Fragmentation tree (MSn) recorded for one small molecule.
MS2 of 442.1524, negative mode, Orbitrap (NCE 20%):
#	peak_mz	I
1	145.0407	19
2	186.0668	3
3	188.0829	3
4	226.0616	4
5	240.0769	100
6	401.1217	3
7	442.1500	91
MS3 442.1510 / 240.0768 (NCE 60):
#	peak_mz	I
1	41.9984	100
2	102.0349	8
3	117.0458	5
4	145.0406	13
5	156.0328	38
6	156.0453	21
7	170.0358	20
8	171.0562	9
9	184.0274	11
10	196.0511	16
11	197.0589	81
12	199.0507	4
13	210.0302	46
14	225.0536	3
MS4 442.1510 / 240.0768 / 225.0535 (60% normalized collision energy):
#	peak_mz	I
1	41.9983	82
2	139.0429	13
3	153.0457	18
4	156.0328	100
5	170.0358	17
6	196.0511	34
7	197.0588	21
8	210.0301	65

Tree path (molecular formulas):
C24H20N5O4-, minus C11H10N2O2 gives C13H10N3O2-, minus CH3 gives C12H7N3O2-
Ion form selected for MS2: [M-H]-
State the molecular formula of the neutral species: C24H21N5O4
Chemical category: Diazanaphthalenes / Benzodiazines
Translate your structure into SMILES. C1(=O)C(C)N2C3N1c1ccccc1C3(O)CC1C(=O)NC2(C)c2nc3ccccc3c(=O)n21
Identify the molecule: BRD-K35234321-001-01-9
